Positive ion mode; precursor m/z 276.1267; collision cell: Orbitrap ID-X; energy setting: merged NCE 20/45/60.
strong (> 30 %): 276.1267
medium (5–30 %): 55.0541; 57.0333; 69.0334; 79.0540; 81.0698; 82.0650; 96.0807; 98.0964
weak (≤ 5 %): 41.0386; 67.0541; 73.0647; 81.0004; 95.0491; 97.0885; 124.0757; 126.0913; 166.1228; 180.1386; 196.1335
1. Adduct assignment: [M+H]+
2. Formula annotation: C12H21NO4S
3. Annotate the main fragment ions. 82.0650 C5H8N+; 81.0698 C6H9+; 69.0334 C4H5O+
4. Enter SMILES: CC1(C(=O)N2CCC(CS(C)(=O)=O)CC2)COC1
